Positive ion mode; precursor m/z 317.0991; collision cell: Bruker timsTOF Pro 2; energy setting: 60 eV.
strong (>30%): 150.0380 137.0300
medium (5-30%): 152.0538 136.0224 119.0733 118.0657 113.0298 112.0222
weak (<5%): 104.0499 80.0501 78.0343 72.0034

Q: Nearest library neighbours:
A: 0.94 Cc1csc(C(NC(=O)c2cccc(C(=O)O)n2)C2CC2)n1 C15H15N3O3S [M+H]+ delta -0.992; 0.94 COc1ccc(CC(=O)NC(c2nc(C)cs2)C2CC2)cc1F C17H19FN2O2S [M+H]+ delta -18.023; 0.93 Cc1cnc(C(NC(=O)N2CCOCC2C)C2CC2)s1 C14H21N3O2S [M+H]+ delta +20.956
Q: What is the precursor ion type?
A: [M+H]+
Q: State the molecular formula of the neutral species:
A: C13H20N2O3S2
Q: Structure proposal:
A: COCC1(S(=O)(=O)NC(c2nc(C)cs2)C2CC2)CC1
